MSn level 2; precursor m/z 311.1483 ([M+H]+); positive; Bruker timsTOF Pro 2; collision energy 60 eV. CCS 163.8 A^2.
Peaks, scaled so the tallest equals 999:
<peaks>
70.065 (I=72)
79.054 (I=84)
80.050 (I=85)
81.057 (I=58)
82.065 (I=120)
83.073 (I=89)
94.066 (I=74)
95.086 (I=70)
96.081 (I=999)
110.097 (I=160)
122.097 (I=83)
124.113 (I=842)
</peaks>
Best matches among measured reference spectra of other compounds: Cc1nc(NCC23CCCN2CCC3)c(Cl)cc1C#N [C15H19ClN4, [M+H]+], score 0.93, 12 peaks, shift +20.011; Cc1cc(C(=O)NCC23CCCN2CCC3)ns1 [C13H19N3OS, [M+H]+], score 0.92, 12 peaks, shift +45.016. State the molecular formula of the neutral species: C15H17F3N4. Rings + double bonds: 8. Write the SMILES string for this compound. N12CCCC1(CNc1nc(C(F)(F)F)ccc1C#N)CCC2. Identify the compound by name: 2-{[(hexahydro-1H-pyrrolizin-7a-yl)methyl]amino}-6-(trifluoromethyl)pyridine-3-carbonitrile.
